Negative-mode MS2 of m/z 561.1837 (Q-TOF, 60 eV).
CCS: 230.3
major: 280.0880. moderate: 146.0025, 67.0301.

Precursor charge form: [2M-H]-. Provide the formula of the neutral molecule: C11H15N5O2S. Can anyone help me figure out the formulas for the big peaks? 146.0025 C3H4N3O2S-; 67.0301 C3H3N2-. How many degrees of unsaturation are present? 7. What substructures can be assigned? sulfonamide; imidazole. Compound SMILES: [nH]1cnc(S(=O)(=O)NC2CCc3nc(C)cn3C2)c1. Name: N-{2-methyl-5H,6H,7H,8H-imidazo[1,2-a]pyridin-6-yl}-1H-imidazole-4-sulfonamide.
